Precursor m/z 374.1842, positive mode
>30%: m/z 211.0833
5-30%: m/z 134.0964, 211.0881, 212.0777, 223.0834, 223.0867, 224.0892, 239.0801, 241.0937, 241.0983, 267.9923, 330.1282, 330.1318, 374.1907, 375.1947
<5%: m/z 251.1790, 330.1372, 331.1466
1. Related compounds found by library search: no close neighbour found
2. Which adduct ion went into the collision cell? [M+Na]+
3. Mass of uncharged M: 351.1947
4. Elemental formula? C21H25N3O2
5. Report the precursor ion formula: C21H25N3NaO2+
6. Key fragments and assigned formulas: 330.1318 C19H19N2NaO2+; 241.0937 C12H14N2NaO2+; 239.0801 C12H12N2NaO2+; 223.0834 C12H12N2NaO+; 211.0881 C13H11N2O+; 211.0833 C11H12N2NaO+; 134.0964 C9H12N+
7. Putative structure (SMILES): c1ccc(C(C(=O)NC2CCN(Cc3ccccc3)C2=O)N(C)C)cc1
8. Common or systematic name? N-(1-benzyl-2-oxopyrrolidin-3-yl)-2-(dimethylamino)-2-phenylacetamide
9. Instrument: Bruker timsTOF Pro 2
10. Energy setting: 40 eV
11. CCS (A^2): 178.9
